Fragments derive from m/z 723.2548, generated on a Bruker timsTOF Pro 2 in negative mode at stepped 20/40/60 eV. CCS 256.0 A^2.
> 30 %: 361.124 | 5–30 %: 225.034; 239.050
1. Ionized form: [2M-H]-
2. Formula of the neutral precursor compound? C18H22N2O4S
3. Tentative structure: COc1cc(CC(=O)NC(C)c2cccc(S(N)(=O)=O)c2)ccc1C
